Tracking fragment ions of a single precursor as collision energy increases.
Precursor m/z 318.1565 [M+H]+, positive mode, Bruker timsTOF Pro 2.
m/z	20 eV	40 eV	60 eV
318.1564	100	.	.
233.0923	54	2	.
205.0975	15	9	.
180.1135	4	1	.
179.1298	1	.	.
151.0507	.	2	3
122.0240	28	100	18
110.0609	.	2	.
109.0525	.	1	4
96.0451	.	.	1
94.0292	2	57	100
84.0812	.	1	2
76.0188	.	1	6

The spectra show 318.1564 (C15H20N5O3+) as the strongest signal at low energy, with 94.0292 (C5H4NO+) taking its place at high energy.
Can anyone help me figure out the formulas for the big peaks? 205.0975 C11H13N2O2+; 122.0240 C6H4NO2+; 94.0292 C5H4NO+
Which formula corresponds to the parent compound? C15H19N5O3
Structure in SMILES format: CN(C)c1noc(C2CCCN(C(=O)c3cncc(O)c3)C2)n1
